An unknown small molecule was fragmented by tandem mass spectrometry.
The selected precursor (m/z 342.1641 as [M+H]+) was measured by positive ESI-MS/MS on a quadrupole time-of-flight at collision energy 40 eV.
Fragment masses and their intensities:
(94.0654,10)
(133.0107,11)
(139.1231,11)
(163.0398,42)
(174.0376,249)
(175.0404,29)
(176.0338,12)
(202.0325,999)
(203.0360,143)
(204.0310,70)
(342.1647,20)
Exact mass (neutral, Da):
341.1562
Precursor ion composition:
C19H24N3OS+
What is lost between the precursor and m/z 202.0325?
C8H16N2
Molecular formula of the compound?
C19H23N3OS
Substructure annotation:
amide, tertiary amine, benzene ring, piperidine, pyrrolidine, thiazole
Propose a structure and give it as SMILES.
Cc1nc(-c2ccc(C(=O)N3CC4CCN(C)CC4C3)cc2)cs1
